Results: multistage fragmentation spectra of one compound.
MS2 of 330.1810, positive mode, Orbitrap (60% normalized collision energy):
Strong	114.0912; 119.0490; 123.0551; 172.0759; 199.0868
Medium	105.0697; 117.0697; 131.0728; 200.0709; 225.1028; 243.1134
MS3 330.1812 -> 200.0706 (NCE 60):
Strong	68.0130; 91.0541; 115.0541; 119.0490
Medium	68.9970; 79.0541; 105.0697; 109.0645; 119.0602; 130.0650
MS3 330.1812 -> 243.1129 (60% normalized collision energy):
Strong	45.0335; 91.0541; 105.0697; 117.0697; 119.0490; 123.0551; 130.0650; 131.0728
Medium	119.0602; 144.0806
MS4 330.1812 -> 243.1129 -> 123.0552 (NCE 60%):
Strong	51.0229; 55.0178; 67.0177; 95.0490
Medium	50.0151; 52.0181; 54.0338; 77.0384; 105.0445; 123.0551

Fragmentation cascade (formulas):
C18H24N3O3+ -(C6H14N2O)-> C12H10NO2+
C18H24N3O3+ -(C4H9NO)-> C14H15N2O2+ -(C8H8O)-> C6H7N2O+
{"adduct": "[M+H]+", "formula": "C18H23N3O3", "smiles": "C(CNC(=O)Cc1cc(-c2ccc(C)cc2)on1)N1CCOCC1"}
